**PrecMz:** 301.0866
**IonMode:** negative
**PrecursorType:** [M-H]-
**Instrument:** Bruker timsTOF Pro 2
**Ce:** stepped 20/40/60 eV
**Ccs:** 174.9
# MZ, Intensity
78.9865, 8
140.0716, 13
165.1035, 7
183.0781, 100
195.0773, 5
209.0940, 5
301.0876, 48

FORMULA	C12H18N2O5S
SMILES	O=C(O)C1C2CCN(C(=O)N3CCS(=O)(=O)CC3)CC21
